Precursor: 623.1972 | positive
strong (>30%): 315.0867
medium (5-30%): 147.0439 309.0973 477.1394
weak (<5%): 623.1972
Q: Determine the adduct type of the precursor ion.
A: [M+H]+
Q: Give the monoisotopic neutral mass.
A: 622.1898
Q: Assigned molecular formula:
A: C29H34O15
Q: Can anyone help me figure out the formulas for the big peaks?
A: 477.1394 C23H25O11+; 315.0867 C17H15O6+; 309.0973 C15H17O7+; 147.0439 C9H7O2+
Q: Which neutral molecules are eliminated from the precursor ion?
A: C6H10O4 (an anhydro-deoxyhexose) to 477.1394
Q: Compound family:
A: Phenylpropanoids and polyketides > Flavonoids > Flavonoid glycosides
Q: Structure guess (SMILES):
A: COc1ccc(-c2cc(=O)c3c(O)c(OC)c(OC4OC(CO)C(O)C(O)C4OC4OC(C)C(O)C(O)C4O)cc3o2)cc1
Q: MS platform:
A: Orbitrap ID-X
Q: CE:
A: 15% (normalized)
